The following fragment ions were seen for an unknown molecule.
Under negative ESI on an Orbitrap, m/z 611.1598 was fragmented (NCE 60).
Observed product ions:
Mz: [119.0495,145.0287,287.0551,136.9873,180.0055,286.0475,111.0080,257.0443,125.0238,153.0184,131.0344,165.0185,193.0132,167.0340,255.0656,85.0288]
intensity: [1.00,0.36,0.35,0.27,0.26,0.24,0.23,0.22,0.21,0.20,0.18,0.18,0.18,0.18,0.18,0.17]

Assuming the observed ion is [M-H]-, M is 611.1598 + 1.0073 = 612.1671 Da.
Within 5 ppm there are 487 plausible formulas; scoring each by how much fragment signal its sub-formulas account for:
C24H32N6O9S2 -0.2 ppm, 100%
C35H24F4N2O4 -0.2 ppm, 100%
C27H32O16 -3.2 ppm, 100%
Rather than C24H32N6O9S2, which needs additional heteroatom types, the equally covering C27H32O16 is selected (-3.2 ppm, RDBE 12).
Key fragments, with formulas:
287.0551 C15H11O6-, loss of C12H20O10
286.0475 C15H10O6-, loss of C12H21O10
180.0055 C8H4O5-, loss of C19H27O11
136.9873 C6HO4-, loss of C21H30O12
119.0495 C8H7O-, loss of C19H24O15
Which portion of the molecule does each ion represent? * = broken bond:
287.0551 *C1=C(O)C(=C(O)C=Cc2ccc(O)cc2)C(=O)C(*)(O)C1=O
286.0475 *C1=C(O)C(=C(O)C=Cc2ccc(O)cc2)C(=O)C(*)(O)C1=O
119.0495 *C=Cc1ccc(O)cc1
NP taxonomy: Shikimates and Phenylpropanoids > Flavonoids
Hit: Hydroxysafflor Yellow A, C27H32O16, O=C1C(=C(O)C=Cc2ccc(O)cc2)C(O)=C(C2OC(CO)C(O)C(O)C2O)C(=O)C1(O)C1OC(CO)C(O)C(O)C1O
